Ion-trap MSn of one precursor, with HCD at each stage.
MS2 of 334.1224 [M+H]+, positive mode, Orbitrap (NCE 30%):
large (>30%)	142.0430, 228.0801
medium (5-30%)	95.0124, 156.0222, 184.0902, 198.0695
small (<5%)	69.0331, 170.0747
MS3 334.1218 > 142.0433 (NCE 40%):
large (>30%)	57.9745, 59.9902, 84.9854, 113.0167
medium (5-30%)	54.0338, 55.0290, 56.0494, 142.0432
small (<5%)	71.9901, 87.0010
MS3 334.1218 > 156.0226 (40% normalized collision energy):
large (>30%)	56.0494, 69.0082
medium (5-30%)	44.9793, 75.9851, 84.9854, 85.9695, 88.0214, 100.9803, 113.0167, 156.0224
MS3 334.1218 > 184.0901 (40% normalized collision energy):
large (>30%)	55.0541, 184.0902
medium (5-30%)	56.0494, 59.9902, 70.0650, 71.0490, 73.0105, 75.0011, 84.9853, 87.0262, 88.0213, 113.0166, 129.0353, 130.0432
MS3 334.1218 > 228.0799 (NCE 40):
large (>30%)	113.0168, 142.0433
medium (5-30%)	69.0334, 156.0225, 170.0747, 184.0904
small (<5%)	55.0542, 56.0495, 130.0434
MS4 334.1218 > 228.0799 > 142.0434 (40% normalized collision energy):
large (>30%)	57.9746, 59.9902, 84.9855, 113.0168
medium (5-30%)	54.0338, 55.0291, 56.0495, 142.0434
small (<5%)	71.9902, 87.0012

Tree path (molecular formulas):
C16H20N3O3S+ -(C11H12O3)-> C5H8N3S+
C16H20N3O3S+ -(C11H14O2)-> C5H6N3OS+
C16H20N3O3S+ -(C8H6O3)-> C8H14N3S+
C16H20N3O3S+ -(C7H6O)-> C9H14N3O2S+ -(C4H6O2)-> C5H8N3S+
1. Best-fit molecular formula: C16H19N3O3S
2. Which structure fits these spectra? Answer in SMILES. CCc1nnc(NC(=O)C2(C)COC(c3ccccc3)OC2)s1
